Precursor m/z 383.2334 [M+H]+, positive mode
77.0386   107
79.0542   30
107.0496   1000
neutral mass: 382.2256
formula: C23H30N2O3
precursor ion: C23H31N2O3+
diagnostic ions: 107.0496 = hydroxybenzyl, 77.0386 = phenyl
smiles: Cc1cc(C(=O)NC2CCN(Cc3ccc(OCC4CC4)cc3)CC2)c(C)o1
instrument: Bruker timsTOF Pro 2
collision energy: 60 eV
ccs: 204.4
